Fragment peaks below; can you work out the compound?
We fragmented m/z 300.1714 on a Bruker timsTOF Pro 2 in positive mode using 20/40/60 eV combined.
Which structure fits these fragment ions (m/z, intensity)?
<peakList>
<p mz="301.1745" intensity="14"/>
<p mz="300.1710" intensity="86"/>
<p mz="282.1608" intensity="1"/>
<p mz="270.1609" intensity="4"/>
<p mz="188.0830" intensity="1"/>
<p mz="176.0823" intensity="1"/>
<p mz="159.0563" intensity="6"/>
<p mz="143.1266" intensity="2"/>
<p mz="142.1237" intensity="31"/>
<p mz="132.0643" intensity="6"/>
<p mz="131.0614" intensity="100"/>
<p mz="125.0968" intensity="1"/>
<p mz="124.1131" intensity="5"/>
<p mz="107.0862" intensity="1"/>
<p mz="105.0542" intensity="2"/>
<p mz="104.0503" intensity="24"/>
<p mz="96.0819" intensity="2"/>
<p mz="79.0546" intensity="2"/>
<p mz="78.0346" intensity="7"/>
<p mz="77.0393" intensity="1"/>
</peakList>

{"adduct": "[M+H]+", "neutral_mass": "299.1634", "precursor_ion": "C17H22N3O2+", "fragments": "142.1237 C8H16NO+, 131.0614 C8H7N2+, 104.0503 C7H6N+", "formula": "C17H21N3O2", "rdbe": "9", "groups": "amide, pyridine, pyrrolidine, pyrazole", "smiles": "O=C(Cc1cnn2ccccc12)N1CCCC1C1CCCO1", "name": "1-[2-(oxolan-2-yl)pyrrolidin-1-yl]-2-{pyrazolo[1,5-a]pyridin-3-yl}ethan-1-one"}
